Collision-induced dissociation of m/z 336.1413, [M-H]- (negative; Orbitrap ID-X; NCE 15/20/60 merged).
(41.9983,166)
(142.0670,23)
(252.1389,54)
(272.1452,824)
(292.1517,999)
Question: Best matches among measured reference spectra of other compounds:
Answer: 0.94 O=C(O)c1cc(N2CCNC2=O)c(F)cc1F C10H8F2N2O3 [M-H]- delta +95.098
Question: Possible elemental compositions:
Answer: C18H21F2NO3 (-1.1 ppm), C11H21F2N7OS (-3.1 ppm), C13H19N7O4 (-3.8 ppm), C15H22F3NO4 (-4.5 ppm); 23 CHNOPSFCl formulas within 5 ppm
Question: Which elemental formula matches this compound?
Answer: C18H21F2NO3
Question: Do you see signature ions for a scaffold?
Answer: 41.9983 = cyanate
Question: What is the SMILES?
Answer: O=C(C1CCC(F)(F)CC1)N1CCC(C(=O)O)(c2ccccc2)C1
Question: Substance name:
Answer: 1-(4,4-difluorocyclohexanecarbonyl)-3-phenylpyrrolidine-3-carboxylic acid
